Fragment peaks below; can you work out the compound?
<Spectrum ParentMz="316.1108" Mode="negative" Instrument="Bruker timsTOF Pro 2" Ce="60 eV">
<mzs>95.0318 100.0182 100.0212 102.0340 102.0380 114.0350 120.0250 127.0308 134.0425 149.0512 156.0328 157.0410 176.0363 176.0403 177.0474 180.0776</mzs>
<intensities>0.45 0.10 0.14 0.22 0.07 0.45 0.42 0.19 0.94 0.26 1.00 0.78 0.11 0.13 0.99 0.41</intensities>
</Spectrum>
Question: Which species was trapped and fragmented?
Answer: [M-H]-
Question: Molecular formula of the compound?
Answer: C16H16FN3O3
Question: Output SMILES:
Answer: CN1C(=O)CCCC1C(=O)Nc1nc(-c2ccccc2F)co1
Question: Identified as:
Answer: N-[4-(2-fluorophenyl)-1,3-oxazol-2-yl]-1-methyl-6-oxopiperidine-2-carboxamide
